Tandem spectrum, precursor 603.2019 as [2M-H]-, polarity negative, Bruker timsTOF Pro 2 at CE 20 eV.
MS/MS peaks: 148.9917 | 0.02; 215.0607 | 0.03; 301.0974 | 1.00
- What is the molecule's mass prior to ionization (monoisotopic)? 302.1049
- What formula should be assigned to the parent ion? C22H35N8O8S2-
- Assign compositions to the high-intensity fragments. 301.0974 C11H17N4O4S-, 215.0607 C7H11N4O2S-
- State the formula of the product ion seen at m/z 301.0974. C11H17N4O4S-
- Formula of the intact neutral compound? C11H18N4O4S
- Anyone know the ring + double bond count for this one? 5
- Substructures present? carboxylic acid, sulfonamide, piperidine
- Proposed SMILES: O=C(O)CCCS(=O)(=O)N1CCCC(n2ccnn2)C1
